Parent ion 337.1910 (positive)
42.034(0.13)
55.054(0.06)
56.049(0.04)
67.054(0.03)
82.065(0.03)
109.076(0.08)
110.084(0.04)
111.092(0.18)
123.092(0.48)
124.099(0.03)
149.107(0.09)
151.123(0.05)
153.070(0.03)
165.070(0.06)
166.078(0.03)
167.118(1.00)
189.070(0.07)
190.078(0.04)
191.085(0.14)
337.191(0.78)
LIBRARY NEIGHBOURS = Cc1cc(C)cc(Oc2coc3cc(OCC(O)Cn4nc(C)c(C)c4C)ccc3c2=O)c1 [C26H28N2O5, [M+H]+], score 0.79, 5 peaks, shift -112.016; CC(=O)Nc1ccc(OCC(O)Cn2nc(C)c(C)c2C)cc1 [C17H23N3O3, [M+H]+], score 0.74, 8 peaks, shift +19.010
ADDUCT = [M+H]+
FORMULA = C21H24N2O2
SMILES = Cc1nn(CC(O)COc2ccc(-c3ccccc3)cc2)c(C)c1C
INSTRUMENT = Orbitrap ID-X, MSn scans merged into one pseudo-MS2
COLLISION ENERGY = merged NCE 20/40/45/60
